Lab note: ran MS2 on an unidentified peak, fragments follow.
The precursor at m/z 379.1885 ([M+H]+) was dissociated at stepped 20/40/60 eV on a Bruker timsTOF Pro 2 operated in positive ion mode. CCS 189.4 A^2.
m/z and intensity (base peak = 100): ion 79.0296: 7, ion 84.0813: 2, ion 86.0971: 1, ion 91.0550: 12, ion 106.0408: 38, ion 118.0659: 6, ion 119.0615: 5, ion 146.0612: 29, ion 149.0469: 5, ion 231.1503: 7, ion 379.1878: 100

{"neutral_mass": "378.1804", "precursor_ion": "C20H23N6O2+", "fragments": "231.1503 C14H19N2O+; 146.0612 C9H8NO+; 118.0659 C8H8N+; 91.0550 C7H7+; 79.0296 C4H3N2+", "diagnostic_ions": "91.0550 = benzyl/tropylium, 84.0813 = tetrahydropyridinium (piperidine type)", "formula": "C20H22N6O2", "rdbe": "13", "groups": "amide; tertiary amine; benzene ring; piperidine", "smiles": "O=C(NCc1ccc(CN2CCCCC2)cc1)c1nc(-c2cnccn2)no1"}
